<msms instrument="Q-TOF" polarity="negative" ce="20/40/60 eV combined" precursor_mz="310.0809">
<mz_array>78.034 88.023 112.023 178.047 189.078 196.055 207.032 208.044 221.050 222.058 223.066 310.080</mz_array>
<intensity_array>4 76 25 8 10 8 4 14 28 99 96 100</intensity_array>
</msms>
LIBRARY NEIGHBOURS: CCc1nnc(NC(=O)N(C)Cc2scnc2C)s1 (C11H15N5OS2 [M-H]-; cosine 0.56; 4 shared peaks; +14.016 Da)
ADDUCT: [M-H]-
FORMULA: C12H17N5OS2
FRAGMENTS: 196.055 C8H10N3OS-; 112.023 C5H6NS-
SMILES: CCc1cnc(CN(C)C(=O)Nc2nnc(CC)s2)s1
NAME: 1-(5-ethyl-1,3,4-thiadiazol-2-yl)-3-[(5-ethyl-1,3-thiazol-2-yl)methyl]-3-methylurea
